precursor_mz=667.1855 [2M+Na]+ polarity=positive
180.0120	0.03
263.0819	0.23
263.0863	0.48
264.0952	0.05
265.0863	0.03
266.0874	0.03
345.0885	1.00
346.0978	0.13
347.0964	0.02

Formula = C15H18N2O4S
Instrument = Bruker timsTOF Pro 2
Collision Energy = 60 eV
Ccs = 241.8
